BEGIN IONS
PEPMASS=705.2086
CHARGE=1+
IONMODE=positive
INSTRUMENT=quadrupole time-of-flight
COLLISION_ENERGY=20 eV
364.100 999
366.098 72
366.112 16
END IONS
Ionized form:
[2M+Na]+
MolecularFormula:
C16H20FNO4S
Unsaturation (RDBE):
7
